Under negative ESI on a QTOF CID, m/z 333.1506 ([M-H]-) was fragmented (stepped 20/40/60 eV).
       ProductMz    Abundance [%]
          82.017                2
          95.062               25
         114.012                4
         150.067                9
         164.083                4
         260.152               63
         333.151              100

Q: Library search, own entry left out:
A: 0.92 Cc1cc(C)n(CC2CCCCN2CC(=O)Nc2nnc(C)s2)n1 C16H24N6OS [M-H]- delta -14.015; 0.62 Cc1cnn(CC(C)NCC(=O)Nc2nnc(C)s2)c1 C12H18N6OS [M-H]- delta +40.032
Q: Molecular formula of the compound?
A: C15H22N6OS
Q: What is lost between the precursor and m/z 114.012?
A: C12H17N3O
Q: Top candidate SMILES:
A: Cc1cc(C)n(CC2CCCN2CC(=O)Nc2nnc(C)s2)n1
